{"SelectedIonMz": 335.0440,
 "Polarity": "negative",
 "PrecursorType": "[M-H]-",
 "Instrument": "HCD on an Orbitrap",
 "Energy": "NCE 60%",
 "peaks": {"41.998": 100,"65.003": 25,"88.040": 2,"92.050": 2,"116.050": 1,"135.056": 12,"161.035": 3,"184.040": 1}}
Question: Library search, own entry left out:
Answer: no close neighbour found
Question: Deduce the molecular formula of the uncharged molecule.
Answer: C15H13ClN2O5
Question: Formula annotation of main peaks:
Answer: 161.035 C8H5N2O2-, 135.056 C7H7N2O-, 65.003 C4HO-, 41.998 CNO-
